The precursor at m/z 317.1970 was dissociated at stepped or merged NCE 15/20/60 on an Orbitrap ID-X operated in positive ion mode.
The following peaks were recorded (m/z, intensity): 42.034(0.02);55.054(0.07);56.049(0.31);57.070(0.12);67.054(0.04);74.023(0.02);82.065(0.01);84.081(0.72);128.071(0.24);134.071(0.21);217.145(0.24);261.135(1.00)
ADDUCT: [M+H]+
NEUTRAL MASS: 316.1899
FRAGMENTS: 261.135 C13H17N4O2+; 217.145 C12H17N4+; 128.071 C6H10NO2+; 84.081 C5H10N+; 56.049 C3H6N+
FORMULA: C17H24N4O2
RDBE: 8
GROUPS: aniline nitrogen; nitrile; carbamate; pyridine; piperidine
SMILES: CN(c1cc(C#N)ccn1)C1CCN(C(=O)OC(C)(C)C)CC1
